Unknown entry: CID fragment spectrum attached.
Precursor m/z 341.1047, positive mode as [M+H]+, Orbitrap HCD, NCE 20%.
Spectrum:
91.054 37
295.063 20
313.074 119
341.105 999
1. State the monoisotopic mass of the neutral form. 340.0979
2. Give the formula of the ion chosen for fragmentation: C19H18ClN2O2+
3. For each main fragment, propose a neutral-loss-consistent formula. 313.074 C17H14ClN2O2+, 91.054 C7H7+
4. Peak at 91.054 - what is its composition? C7H7+
5. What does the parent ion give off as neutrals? C2H4 (ethylene) to 313.074
6. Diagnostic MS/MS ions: 91.054 = benzyl/tropylium
7. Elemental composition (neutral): C19H17ClN2O2
8. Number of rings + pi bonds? 12
9. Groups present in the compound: ester; benzene ring; pyridine; aryl chloride
10. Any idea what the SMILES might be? CCOC(=O)c1cnc2c(Cl)cccc2c1NCc1ccccc1
